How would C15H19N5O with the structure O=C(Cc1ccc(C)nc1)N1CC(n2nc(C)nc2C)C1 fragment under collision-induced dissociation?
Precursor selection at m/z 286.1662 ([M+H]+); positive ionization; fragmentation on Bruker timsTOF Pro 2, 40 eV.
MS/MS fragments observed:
79.055 (0.081) 98.072 (0.349)(C4H8N3+) 106.066 (0.490)(C7H8N+) 107.073 (0.405)(C7H9N+) 124.088 (0.055)(C6H10N3+) 134.061 (1.000)(C8H8NO+) 154.098 (0.057) 163.087 (0.125)(C9H11N2O+)
CCS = 175.4
